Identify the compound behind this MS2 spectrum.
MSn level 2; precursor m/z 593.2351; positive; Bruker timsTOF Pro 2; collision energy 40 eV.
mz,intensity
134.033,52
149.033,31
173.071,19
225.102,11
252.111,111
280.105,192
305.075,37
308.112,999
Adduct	[2M+Na]+
Precursor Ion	C28H30N10NaO4+
Fragments	308.112 C14H15N5NaO2+, 134.033 C4H5N3NaO+
Formula	C14H15N5O2
Rdbe	10
Name	1-(carbamoylmethyl)-N-(2,3-dihydro-1H-inden-2-yl)-1H-1,2,3-triazole-4-carboxamide
Smiles	NC(=O)Cn1cc(C(=O)NC2Cc3ccccc3C2)nn1
